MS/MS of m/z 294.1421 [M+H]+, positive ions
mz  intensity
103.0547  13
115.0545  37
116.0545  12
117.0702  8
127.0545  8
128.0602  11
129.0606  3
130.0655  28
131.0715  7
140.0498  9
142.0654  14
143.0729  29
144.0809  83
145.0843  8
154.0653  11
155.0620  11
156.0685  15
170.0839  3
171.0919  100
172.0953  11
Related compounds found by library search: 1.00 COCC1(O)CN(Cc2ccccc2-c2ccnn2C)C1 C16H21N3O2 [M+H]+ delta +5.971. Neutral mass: 293.1340. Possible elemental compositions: C15H17F2N3O (+2.9 ppm), C9H19F4N3O3 (-4.9 ppm), C8H14F3N9 (+8.2 ppm), C14H19N3O4 (-9.3 ppm); 21 CHNOPSFCl formulas within 10 ppm. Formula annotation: C15H17F2N3O. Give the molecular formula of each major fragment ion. 171.0919 C11H11N2+; 156.0685 C10H8N2+; 144.0809 C10H10N+; 143.0729 C10H9N+; 142.0654 C10H8N+; 130.0655 C9H8N+; 115.0545 C9H7+; 103.0547 C8H7+. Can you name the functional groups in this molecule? alcohol; tertiary amine; benzene ring; pyrazole. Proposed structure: Cn1nccc1-c1ccccc1CN1CC(O)(C(F)F)C1. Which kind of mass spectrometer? Bruker timsTOF Pro 2. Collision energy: 40 eV.
